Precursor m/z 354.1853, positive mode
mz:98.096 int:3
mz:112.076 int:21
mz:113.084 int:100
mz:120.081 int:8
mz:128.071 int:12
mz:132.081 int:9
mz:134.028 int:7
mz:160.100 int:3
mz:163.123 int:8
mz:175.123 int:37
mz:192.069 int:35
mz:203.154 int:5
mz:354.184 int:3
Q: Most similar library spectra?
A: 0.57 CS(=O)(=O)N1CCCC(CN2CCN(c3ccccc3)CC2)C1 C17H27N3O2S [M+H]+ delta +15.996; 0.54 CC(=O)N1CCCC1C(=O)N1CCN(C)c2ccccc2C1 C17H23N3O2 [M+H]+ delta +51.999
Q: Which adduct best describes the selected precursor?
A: [M+H]+
Q: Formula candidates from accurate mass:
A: C17H27N3O3S (+2.0 ppm), C16H32ClNO3S (-3.2 ppm), C10H24FN9O2S (+6.4 ppm); 43 CHNOPSFCl formulas within 10 ppm
Q: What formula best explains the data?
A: C17H27N3O3S
Q: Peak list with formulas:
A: 192.069 C7H14NO3S+, 175.123 C11H15N2+, 132.081 C9H10N+, 113.084 C6H11NO+, 112.076 C6H10NO+
Q: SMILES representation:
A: CC(CN1CCN(c2ccccc2)CC1)NC(=O)C(C)S(C)(=O)=O
Q: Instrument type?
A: Bruker timsTOF Pro 2
Q: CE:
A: 40 eV
Q: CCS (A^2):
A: 182.8
